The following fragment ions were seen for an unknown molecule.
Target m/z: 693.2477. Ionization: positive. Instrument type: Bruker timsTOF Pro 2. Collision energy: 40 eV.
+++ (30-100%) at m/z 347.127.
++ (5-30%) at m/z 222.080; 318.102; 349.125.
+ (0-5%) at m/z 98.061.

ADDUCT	[2M+H]+
PRECURSOR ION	C34H39Cl2N8O4+
FRAGMENTS	347.127 C17H20ClN4O2+
FORMULA	C17H19ClN4O2
RDBE	10
SMILES	N#Cc1ccc(N2CCN(C(=O)C3CCC(=O)NC3)CC2)c(Cl)c1
NAME	3-chloro-4-[4-(6-oxopiperidine-3-carbonyl)piperazin-1-yl]benzonitrile
